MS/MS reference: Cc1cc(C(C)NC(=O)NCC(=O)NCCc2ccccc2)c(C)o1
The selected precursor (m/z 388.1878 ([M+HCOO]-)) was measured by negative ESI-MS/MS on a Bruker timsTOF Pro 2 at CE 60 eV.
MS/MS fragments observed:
# mass;Abundance;annotation
73.0402;0.066;C2H5N2O-
91.0552;1.000;C7H7-
148.0762;0.026;C9H10NO-
177.1035;0.106;C10H13N2O-
